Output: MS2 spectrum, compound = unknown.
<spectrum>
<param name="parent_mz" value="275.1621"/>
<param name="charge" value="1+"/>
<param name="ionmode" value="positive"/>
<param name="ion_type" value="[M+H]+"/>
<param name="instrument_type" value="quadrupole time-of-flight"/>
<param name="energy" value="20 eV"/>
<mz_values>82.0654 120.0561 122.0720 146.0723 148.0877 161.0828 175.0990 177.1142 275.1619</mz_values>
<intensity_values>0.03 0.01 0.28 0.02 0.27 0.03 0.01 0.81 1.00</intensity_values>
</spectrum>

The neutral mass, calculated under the [M+H]+ assumption, is 275.1621 - 1.0073 = 274.1548 Da.
Even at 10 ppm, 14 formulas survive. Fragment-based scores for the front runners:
C15H21F3O +1.4 ppm, 38%
C10H19FN6O2 -1.9 ppm, 99%
C13H18N6O +2.2 ppm, 100%
C17H22O3 -7.6 ppm, 39%
Of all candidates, C13H18N6O explains the product ions best (+2.2 ppm, RDBE 8).
Diagnostic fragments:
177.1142 C9H13N4+, loss of C4H6N2O
161.0828 C8H9N4+, loss of C5H10N2O
148.0877 C8H10N3+, loss of C5H9N3O
122.0720 C6H8N3+, loss of C7H11N3O
82.0654 C5H8N+, loss of C8H11N5O
Fragment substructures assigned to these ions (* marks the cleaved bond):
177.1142 *CN1CCN(c2ccncn2)CC1
161.0828 *N1CCN(c2ccncn2)CC1
148.0877 *CCN(CC*)c1ccncn1
The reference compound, CCc1nc(CN2CCN(c3ccncn3)CC2)no1, has the formula C13H18N6O.
